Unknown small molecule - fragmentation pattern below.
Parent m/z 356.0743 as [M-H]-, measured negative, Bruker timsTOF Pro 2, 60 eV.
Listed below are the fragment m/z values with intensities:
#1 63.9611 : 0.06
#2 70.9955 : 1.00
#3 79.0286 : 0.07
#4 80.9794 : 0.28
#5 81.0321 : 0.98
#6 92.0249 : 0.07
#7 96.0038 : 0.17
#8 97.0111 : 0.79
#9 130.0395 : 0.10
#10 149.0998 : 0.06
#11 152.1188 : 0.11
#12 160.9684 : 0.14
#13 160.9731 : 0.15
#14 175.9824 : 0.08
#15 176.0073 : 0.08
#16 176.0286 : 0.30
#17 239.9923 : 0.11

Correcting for [M-H]-, the parent compound comes out at 356.0743 + 1.0073 = 357.0816 Da.
Entry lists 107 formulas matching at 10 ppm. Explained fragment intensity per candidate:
C14H19N3O4S2 -0.3 ppm, 100%
C12H19ClF2N3O3P -1.4 ppm, 97%
C15H18ClFN3O2P +1.8 ppm, 99%
C13H19Cl2F2N3O2 -1.9 ppm, 97%
C13H17FN5O2PS -2.5 ppm, 98%
The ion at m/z 63.9611 discriminates the candidates: C14H19N3O4S2 gives O2S-, while C15H18ClFN3O2P offers no subformula.
Note: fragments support C14H19N3O4S2 best. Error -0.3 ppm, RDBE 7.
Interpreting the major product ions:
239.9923 C8H6N3O2S2-, loss of C6H12O2
160.9731 C5H5O2S2-, loss of C9H13N3O2
152.1188 C8H14N3-, loss of C6H4O4S2
97.0111 C5H5S-, loss of C9H13N3O4S
96.0038 C5H4S-, loss of C9H14N3O4S
92.0249 C4H2N3-, loss of C10H16O4S2
80.9794 C4HS-, loss of C10H17N3O4S
79.0286 C4H3N2-, loss of C10H15NO4S2
63.9611 O2S-, loss of C14H18N3O2S
Interpreted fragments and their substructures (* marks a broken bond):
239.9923 *c1sc(S(=O)(=O)Nc2ccn(*)n2)cc1C
160.9731 *c1sc(S(*)(=O)=O)cc1C
152.1188 *Nc1ccn(CCC(C)C)n1
97.0111 *c1cc(C)c(*)s1
These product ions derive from O=S(=O)(Nc1ccn(CCC(C)C)n1)c1cc(C)c(C(=O)O)s1, molecular formula C14H19N3O4S2.
